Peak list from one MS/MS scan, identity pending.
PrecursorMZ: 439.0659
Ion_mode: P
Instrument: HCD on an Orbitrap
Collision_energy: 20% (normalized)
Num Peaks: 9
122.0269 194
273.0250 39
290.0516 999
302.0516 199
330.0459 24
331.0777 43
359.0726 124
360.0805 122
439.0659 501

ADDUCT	[M+H]+
FORMULA	C18H19ClN4O3S2
SMILES	Cc1cc(Cl)cc2sc(N(Cc3ccccn3)C(=O)CN(C)S(C)(=O)=O)nc12
